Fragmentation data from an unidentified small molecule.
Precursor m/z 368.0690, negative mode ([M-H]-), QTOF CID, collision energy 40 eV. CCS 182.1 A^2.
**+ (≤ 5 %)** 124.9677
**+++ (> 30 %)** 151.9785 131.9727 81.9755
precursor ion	C16H13F3N3O2S-
formula	C16H14F3N3O2S
smiles	O=C(NCc1nc(C(F)(F)F)cs1)c1ccccc1N1CCCC1=O
